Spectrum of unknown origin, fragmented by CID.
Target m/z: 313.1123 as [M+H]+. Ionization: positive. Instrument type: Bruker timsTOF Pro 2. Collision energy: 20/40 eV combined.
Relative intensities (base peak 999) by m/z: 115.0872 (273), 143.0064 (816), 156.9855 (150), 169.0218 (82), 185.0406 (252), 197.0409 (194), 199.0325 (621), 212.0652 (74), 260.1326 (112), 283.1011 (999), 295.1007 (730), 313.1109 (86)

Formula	C15H18ClFN2O2
Smiles	CN1CCC(NC2CCOC2c2ccc(Cl)c(F)c2)C1=O
